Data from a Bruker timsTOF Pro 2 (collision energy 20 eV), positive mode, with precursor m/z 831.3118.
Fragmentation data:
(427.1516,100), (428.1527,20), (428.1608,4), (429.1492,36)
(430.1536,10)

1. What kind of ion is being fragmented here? [2M+Na]+
2. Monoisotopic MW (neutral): 404.1615
3. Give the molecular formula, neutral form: C20H25ClN4O3
4. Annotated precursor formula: C40H50Cl2N8NaO6+
